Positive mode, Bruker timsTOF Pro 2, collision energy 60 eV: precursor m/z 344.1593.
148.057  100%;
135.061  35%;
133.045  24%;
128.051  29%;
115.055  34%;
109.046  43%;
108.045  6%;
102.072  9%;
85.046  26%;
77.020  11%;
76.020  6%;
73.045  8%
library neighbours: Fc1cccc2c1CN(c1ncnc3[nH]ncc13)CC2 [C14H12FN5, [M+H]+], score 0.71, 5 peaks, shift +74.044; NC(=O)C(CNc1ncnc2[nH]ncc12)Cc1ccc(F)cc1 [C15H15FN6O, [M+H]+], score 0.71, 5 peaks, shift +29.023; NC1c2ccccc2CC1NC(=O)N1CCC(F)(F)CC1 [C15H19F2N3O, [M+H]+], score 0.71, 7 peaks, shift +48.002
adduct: [M+H]+
formula: C16H20F3N3O2
rdbe: 7
smiles: C1CN(C(=O)NCC(Cc2ccc(F)cc2)C(N)=O)CCC1(F)F
